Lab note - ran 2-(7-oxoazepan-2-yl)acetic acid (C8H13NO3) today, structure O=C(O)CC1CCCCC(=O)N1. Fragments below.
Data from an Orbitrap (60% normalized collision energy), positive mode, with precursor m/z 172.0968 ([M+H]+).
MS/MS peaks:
44.0129 229 CH2NO+
55.0540 184 C4H7+
56.0492 212 C3H6N+
67.0539 999 C5H7+
69.0695 327 C5H9+
70.0648 229 C4H8N+
81.0695 206 C6H9+
84.0804 455 C5H10N+
